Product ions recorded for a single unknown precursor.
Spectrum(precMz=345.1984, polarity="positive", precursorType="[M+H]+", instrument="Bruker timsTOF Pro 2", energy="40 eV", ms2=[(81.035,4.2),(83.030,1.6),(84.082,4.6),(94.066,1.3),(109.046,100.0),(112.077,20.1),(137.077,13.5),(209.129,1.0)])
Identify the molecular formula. C20H25FN2O2. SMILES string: CCC(c1ccc(F)cc1)N1CCC(C(=O)NCc2ccco2)CC1.
